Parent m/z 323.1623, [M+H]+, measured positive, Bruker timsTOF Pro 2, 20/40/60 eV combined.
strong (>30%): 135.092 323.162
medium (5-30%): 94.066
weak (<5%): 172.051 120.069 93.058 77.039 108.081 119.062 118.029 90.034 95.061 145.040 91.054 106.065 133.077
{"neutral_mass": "322.1542", "formula": "C17H18N6O", "fragments": "172.051 C9H6N3O+, 135.092 C8H11N2+, 120.069 C7H8N2+, 94.066 C6H8N+, 93.058 C6H7N+", "diagnostic_ions": "77.039 = phenyl", "name": "N-(1-methyl-4,5,6,7-tetrahydro-1H-indazol-4-yl)-4-(1H-1,2,4-triazol-1-yl)benzamide", "smiles": "Cn1ncc2c1CCCC2NC(=O)c1ccc(-n2cncn2)cc1"}
